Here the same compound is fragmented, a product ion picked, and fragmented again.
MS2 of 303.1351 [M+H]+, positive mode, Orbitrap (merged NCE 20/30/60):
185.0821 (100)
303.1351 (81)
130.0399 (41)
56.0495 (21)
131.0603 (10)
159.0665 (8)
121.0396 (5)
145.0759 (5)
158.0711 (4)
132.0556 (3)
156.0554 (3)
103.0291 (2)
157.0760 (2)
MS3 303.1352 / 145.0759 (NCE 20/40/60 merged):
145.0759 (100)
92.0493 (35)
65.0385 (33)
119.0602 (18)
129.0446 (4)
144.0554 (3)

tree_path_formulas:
C17H15N6+, minus C8H6N4 gives C9H9N2+
Formula: C17H14N6
Smiles: c1ccc2c(c1)ncn2C1CN(c2ncnc3cnccc23)C1
